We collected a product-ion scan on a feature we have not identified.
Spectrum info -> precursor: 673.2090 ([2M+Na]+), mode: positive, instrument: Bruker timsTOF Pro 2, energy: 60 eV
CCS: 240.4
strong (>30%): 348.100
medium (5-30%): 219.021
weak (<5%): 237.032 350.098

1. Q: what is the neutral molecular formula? C14H19N3O4S
2. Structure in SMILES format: Cc1ncsc1C(=O)N(C)CC(=O)N1CCCC(C(=O)O)C1
